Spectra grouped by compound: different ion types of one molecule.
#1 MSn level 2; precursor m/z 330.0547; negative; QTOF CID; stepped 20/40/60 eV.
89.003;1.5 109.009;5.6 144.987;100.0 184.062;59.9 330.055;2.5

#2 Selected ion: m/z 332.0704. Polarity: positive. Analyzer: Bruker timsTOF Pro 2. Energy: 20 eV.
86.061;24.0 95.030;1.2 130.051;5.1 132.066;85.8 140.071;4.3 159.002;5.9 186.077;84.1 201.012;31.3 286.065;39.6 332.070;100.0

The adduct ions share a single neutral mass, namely 331.0620 from 330.0547 as [M-H]-; 331.0631 from 332.0704 as [M+H]+.
Q: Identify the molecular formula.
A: C14H15ClFNO5
Q: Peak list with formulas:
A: from the [M+H]+ precursor, 286.065 C13H14ClFNO3+, 201.012 C9H7ClFO2+, 159.002 C7H5ClFO+, 132.066 C5H10NO3+, 86.061 C4H8NO+
Q: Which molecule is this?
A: 4-[3-(2-chloro-4-fluorophenoxy)propanoyl]morpholine-2-carboxylic acid
Q: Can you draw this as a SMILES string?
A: O=C(O)C1CN(C(=O)CCOc2ccc(F)cc2Cl)CCO1
